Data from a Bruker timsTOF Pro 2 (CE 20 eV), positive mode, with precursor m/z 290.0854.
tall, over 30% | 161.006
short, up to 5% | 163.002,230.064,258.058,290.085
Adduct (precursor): [M+H]+. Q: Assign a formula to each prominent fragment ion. 230.064 C13H12NOS+; 161.006 C9H5OS+. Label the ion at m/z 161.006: C9H5OS+. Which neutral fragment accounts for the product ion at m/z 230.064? C2H4O2. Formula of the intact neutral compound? C15H15NO3S. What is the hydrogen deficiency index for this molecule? 9. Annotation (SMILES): COC(=O)C1CCCN1C(=O)c1ccc2sccc2c1.
